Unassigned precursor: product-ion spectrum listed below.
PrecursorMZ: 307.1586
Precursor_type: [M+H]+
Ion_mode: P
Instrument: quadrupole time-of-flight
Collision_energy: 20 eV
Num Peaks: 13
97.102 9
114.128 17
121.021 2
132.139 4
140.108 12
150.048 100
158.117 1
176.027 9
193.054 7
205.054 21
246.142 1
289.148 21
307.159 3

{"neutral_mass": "306.1503", "neutral_losses": "H2O (water) to 289.148", "formula": "C12H20F2N4O3", "smiles": "CCC(CC)C(O)CNC(=O)NCc1nc(C(F)F)no1"}
